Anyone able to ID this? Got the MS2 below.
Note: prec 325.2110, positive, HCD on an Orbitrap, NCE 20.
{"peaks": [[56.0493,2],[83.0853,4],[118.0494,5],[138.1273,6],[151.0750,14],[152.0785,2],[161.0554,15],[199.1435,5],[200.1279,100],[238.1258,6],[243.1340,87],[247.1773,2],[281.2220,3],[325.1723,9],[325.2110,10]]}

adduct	[M+H]+
formula	C17H28N2O4
smiles	O=C(NC1CCCCC1)OCC1CN(C2CCCCC2)C(=O)O1
